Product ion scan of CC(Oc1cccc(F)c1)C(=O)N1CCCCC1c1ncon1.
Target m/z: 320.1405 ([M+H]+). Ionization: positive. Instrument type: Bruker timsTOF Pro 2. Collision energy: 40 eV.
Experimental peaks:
<mz_values>82.065 84.081 91.055 95.030 109.046 110.097 111.061 119.050 121.046 124.051 137.072 139.056 154.098 180.113</mz_values>
<intensity_values>81 855 108 203 202 81 263 99 35 32 37 1000 39 34</intensity_values>
